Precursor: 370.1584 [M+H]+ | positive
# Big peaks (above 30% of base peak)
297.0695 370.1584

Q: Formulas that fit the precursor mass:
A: C20H23N3O2S (+0.1 ppm), C28H19N (-1.7 ppm), C25H20FNO (-4.8 ppm); 40 CHNOPSFCl formulas within 5 ppm
Q: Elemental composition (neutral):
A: C20H23N3O2S
Q: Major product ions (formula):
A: 297.0695 C16H13N2O2S+
Q: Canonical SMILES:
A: CCN(CC)C(=O)c1sc2nc(-c3ccco3)c3c(c2c1N)CCCC3
Q: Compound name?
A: 1-amino-N,N-diethyl-5-(furan-2-yl)-6,7,8,9-tetrahydrothieno[2,3-c]isoquinoline-2-carboxamide
Q: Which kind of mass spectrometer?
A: Orbitrap ID-X
Q: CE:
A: NCE 20
